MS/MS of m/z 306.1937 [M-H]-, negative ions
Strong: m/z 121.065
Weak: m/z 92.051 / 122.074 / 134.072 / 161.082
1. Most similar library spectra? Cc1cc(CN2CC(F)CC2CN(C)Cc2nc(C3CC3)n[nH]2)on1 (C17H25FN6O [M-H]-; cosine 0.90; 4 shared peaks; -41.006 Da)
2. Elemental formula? C15H25N5O2
3. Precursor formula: C15H24N5O2-
4. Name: 2-methylpropyl 4-[(3-cyclopropyl-1H-1,2,4-triazol-5-yl)methyl]piperazine-1-carboxylate
5. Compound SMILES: [nH]1nc(C2CC2)nc1CN1CCN(C(=O)OCC(C)C)CC1
6. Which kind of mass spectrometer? Bruker timsTOF Pro 2
7. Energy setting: 60 eV
8. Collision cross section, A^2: 184.2
